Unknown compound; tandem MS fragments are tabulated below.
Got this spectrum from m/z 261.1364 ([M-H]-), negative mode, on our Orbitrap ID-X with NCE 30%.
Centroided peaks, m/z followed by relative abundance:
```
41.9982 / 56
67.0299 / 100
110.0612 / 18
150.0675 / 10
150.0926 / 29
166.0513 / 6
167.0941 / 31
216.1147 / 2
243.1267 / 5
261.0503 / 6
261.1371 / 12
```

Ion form [M-H]-; neutral M computed as 261.1364 + 1.0073 = 262.1437.
Only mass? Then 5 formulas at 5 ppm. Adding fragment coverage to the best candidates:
C10H19FN4O3 -1.7 ppm, 54%
C13H18N4O2 +2.7 ppm, 59%
C11H23N2O3P -3.6 ppm, 40%
C12H23ClN2O2 -4.3 ppm, 29%
In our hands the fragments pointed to C13H18N4O2: +2.7 ppm, RDBE 7.
Here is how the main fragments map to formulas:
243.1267 C13H15N4O-, loss of water (H2O)
167.0941 C7H11N4O-, loss of C6H6O
150.0926 C9H12NO-, loss of C4H5N3O
150.0675 C7H8N3O-, loss of C6H9NO
110.0612 C6H8NO-, loss of C7H9N3O
67.0299 C3H3N2-, loss of C10H14N2O2
41.9982 CNO-, loss of C12H17N3O; cyanate
Fragmentation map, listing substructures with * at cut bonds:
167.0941 *NC(C)(Cn1cccn1)C(N)=O
150.0926 *CC(*)(C)NC(=O)C1CC=CC1
150.0675 *C(C)(Cn1cccn1)C(N)=O
110.0612 *NC(=O)C1CC=CC1
Structure: C(N)(=O)C(C)(Cn1cccn1)NC(=O)C1CC=CC1 (C13H18N4O2).
